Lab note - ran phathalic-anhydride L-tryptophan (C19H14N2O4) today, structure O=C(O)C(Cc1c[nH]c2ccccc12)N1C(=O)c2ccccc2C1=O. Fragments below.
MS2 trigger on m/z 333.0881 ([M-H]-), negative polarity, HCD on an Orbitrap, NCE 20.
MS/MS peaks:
116.051; 3 / 159.032; 60 / 160.040; 100
